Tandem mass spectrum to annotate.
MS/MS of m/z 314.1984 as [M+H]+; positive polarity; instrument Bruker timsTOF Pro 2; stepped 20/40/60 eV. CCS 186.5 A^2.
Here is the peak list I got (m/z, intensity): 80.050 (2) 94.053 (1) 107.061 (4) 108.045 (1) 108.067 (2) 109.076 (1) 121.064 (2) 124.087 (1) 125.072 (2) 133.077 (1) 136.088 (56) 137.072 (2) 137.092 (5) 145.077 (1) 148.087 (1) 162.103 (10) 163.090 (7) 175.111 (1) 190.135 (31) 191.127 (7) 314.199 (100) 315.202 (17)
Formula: C17H23N5O
Groups: alcohol, aniline nitrogen, pyridine, piperidine, pyrimidine
Smiles: c1(CO)ccnc(NC2CCN(c3cc(CC)ncn3)CC2)c1
